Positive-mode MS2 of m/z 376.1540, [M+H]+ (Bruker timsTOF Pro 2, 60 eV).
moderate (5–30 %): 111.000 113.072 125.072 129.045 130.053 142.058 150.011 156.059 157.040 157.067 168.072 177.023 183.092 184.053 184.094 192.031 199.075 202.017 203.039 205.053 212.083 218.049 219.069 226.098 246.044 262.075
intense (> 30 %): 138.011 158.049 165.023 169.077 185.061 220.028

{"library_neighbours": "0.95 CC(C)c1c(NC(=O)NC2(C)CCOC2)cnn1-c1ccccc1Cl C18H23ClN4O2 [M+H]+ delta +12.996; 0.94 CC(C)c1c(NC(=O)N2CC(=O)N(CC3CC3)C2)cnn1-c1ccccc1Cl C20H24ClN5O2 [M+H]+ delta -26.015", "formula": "C18H22ClN5O2", "fragments": "246.044 C12H9ClN3O+, 220.028 C10H7ClN3O+, 212.083 C12H10N3O+, 183.092 C12H11N2+, 177.023 C9H6ClN2+", "smiles": "CC(C)c1c(NC(=O)N2CCNC(=O)C2C)cnn1-c1ccccc1Cl"}
